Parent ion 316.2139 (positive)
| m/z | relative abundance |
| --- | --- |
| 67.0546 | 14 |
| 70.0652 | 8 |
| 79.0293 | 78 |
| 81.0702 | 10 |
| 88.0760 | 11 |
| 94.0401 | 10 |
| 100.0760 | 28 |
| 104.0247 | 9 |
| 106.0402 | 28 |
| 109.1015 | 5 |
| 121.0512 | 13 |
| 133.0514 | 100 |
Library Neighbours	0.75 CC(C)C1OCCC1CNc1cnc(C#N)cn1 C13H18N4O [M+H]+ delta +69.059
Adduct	[M+H]+
Formula	C17H25N5O
Diagnostic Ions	100.0760 = methylene-morpholinium
Groups	tertiary amine; nitrile; morpholine
Smiles	C1CCC(CNc2nccnc2C#N)(CN2CCOCC2)CC1
Instrument	Bruker timsTOF Pro 2
Collision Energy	60 eV
Ccs	173.8
